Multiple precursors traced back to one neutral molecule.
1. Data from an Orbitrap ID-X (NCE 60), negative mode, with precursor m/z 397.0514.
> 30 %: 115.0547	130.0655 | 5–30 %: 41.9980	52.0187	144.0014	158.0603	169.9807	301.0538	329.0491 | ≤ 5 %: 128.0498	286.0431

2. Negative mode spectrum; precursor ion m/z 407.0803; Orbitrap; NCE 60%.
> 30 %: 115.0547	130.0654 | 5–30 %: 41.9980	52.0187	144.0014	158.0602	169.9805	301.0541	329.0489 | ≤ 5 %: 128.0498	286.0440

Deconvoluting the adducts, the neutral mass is 362.0820 from 397.0514 as [M+Cl]-, 362.0821 from 407.0803 as [M+HCOO]-.
What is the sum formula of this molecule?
C18H16ClFN2O3
Major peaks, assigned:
from the [M+HCOO]- precursor, 329.0489 C17H11ClFN2O2-; 158.0602 C10H8NO-; 130.0654 C9H8N-; 115.0547 C9H7-; 52.0187 C3H2N-
Structure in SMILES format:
N(C(=O)C1c2ccccc2CCN1C(=O)OC)c1ccc(F)c(Cl)c1
